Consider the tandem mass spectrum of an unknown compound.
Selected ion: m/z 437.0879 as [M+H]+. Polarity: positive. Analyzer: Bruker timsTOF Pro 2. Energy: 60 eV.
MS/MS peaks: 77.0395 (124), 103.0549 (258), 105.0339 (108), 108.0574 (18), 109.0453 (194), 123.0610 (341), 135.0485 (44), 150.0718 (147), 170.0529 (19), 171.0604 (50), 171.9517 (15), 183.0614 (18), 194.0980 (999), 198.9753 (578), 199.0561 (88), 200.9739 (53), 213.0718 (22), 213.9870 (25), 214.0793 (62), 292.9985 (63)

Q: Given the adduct [M+H]+, what is the neutral mass? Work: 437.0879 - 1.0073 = 436.0806 Da.
Allowing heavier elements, C20H22BrFN2O3 fits at +1.9 ppm (RDBE 10).
Product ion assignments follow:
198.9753 C8H8BrO+, loss of C12H15FN2O2
194.0980 C11H13FNO+, loss of C9H10BrNO2
150.0718 C9H9FN+, loss of C11H14BrNO3
135.0485 C8H6FN+, loss of C12H17BrNO3
109.0453 C7H6F+, loss of C13H17BrN2O3; fluorobenzyl
105.0339 C7H5O+, loss of C13H18BrFN2O2
Matched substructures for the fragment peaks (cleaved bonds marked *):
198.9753 *Cc1ccc(OC)c(Br)c1
194.0980 *C(c1ccccc1F)N1CCOCC1
109.0453 *C(*)c1ccccc1F
105.0339 *c1ccc(OC)c(*)c1
So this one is N-[(3-bromo-4-methoxyphenyl)methyl]-2-(2-fluorophenyl)-2-(morpholin-4-yl)acetamide, C20H22BrFN2O3, with SMILES N(Cc1ccc(OC)c(Br)c1)C(=O)C(c1ccccc1F)N1CCOCC1.
